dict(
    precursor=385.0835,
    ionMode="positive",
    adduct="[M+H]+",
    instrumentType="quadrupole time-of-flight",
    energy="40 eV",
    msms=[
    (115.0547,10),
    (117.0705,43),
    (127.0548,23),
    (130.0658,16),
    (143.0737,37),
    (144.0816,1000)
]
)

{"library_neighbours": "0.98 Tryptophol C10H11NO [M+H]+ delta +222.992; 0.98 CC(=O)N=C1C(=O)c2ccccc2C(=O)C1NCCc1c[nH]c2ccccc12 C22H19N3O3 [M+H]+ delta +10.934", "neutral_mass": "384.0755", "formula": "C17H15F3N2O3S", "smiles": "O=S(=O)(NCCc1c[nH]c2ccccc12)c1ccccc1OC(F)(F)F", "name": "N-[2-(1H-indol-3-yl)ethyl]-2-(trifluoromethoxy)benzene-1-sulfonamide"}
